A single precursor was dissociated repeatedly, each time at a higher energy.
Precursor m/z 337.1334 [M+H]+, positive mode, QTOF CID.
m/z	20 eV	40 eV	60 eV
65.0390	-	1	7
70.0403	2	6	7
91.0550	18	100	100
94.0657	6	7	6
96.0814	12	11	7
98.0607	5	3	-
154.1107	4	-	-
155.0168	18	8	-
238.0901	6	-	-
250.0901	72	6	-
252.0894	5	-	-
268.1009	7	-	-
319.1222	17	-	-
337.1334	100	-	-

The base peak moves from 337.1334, C15H21N4O3S+, at the lowest energy to 91.0550, C7H7+, at the highest.
Assigned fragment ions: 319.1222 C15H19N4O2S+, 250.0901 C13H16NO2S+, 155.0168 C7H7O2S+, 96.0814 C6H10N+, 91.0550 C7H7+
Neutral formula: C15H20N4O3S
Which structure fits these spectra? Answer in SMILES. Cc1ccccc1S(=O)(=O)N1CCCC(O)(Cn2ccnn2)C1
